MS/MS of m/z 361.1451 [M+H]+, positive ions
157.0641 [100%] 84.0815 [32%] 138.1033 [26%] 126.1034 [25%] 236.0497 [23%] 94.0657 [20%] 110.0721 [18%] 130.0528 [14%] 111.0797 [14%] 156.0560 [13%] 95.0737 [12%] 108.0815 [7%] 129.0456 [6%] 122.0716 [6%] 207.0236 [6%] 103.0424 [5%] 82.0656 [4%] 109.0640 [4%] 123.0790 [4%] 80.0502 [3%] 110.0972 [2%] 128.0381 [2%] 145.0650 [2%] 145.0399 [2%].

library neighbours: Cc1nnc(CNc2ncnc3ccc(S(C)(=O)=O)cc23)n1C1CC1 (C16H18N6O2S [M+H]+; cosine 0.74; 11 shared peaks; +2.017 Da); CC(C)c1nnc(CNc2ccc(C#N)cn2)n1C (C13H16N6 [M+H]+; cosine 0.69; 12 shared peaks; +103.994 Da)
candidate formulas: C16H20N6O2S (+2.7 ppm), C12H25FN2O7S (+3.3 ppm), C12H20N6O7 (-4.2 ppm), C13H22Cl2N8 (+9.4 ppm); 90 CHNOPSFCl formulas within 10 ppm
formula: C16H20N6O2S
fragments: 236.0497 C10H10N3O2S+, 138.1033 C7H12N3+, 130.0528 C8H6N2+, 126.1034 C6H12N3+, 110.0721 C5H8N3+
smiles: c1(S(C)(=O)=O)ccc2ncnc(NCc3nnc(C(C)C)n3C)c2c1
name: 6-methanesulfonyl-N-{[4-methyl-5-(propan-2-yl)-4H-1,2,4-triazol-3-yl]methyl}quinazolin-4-amine
instrument: Bruker timsTOF Pro 2
collision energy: 60 eV
ccs: 192.2
